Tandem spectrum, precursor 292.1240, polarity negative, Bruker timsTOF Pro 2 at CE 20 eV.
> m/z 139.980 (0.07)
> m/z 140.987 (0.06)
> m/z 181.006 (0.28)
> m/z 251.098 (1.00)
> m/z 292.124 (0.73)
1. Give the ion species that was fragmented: [M-H]-
2. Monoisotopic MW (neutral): 293.1310
3. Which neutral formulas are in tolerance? C13H19N5OS (+0.8 ppm), C8H19F4N5S (+5.3 ppm), C15H20ClN3O (+6.1 ppm); 20 CHNOPSFCl formulas within 10 ppm
4. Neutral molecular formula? C13H19N5OS
5. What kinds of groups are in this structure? thioether
6. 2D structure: Cc1nn2c(SCC3CCCCCC3)nnc2nc1O
7. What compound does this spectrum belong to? 3-[(cycloheptylmethyl)sulfanyl]-6-methyl-[1,2,4]triazolo[4,3-b][1,2,4]triazin-7-ol
